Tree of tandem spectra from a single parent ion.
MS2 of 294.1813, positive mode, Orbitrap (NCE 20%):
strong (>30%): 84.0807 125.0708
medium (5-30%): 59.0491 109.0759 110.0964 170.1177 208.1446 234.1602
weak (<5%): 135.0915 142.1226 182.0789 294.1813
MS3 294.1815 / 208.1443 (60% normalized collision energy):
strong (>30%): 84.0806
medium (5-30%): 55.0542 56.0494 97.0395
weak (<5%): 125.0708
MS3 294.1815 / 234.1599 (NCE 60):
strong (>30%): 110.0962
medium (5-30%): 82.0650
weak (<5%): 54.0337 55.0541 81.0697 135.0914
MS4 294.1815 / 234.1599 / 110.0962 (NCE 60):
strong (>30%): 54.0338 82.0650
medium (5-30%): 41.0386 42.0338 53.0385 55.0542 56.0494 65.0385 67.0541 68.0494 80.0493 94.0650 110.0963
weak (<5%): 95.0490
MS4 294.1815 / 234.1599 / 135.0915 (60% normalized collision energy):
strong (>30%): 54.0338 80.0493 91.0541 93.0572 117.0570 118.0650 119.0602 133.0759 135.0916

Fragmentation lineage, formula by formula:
C15H24N3O3+, minus C4H6O2 gives C11H18N3O+
C15H24N3O3+, minus C2H4O2 gives C13H20N3O+, minus C6H8N2O gives C7H12N+
C15H24N3O3+, minus C2H4O2 gives C13H20N3O+, minus C5H9NO gives C8H11N2+
1. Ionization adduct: [M+H]+
2. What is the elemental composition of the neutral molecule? C15H23N3O3
3. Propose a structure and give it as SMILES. C1CCN(C(=O)C(C)OC)C(c2nnc(C3CCC3)o2)C1
